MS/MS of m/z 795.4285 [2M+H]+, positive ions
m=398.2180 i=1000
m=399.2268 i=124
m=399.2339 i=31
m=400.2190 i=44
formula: C21H27N5O3
instrument: Bruker timsTOF Pro 2
collision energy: 20 eV
ccs: 272.8
